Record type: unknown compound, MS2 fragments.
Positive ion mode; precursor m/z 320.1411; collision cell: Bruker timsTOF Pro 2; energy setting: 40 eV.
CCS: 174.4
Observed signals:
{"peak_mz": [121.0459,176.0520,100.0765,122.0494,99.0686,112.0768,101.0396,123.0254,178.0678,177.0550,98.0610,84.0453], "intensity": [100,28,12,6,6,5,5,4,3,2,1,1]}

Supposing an [M+H]+ ion, M works out to 320.1411 - 1.0073 = 319.1338 Da.
43 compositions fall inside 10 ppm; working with C16H18FN3O3 (+1.9 ppm; RDBE 9).
Observed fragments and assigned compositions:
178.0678 C10H9FNO+, loss of C6H10N2O2
176.0520 C10H7FNO+, loss of C6H12N2O2
112.0768 C6H10NO+, loss of C10H9FN2O2
100.0765 C5H10NO+, loss of C11H9FN2O2; methylene-morpholinium
99.0686 C5H9NO+, loss of C11H10FN2O2
Identified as CC1OCCN(Cc2ncc(-c3ccc(F)cc3)o2)C1C(N)=O (molecular formula C16H18FN3O3).
